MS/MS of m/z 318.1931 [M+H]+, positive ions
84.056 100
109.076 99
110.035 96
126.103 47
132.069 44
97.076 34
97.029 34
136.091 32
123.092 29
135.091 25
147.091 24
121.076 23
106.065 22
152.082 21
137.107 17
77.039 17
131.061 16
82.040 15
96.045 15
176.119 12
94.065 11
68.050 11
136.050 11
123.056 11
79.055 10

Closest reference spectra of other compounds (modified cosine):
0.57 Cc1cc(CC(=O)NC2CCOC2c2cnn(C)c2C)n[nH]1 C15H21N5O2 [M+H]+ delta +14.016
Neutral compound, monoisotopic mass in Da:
317.1852
Assigned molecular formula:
C16H23N5O2
Which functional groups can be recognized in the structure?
amide, pyrazole
What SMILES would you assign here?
Cc1c(C2OCCC2C(=O)Nc2cc(C(C)C)n[nH]2)cnn1C
What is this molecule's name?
(2S,3S)-2-(1,5-dimethyl-1H-pyrazol-4-yl)-N-[3-(propan-2-yl)-1H-pyrazol-5-yl]oxolane-3-carboxamide
Which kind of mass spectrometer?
Bruker timsTOF Pro 2
Which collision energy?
60 eV
Collision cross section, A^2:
175.4
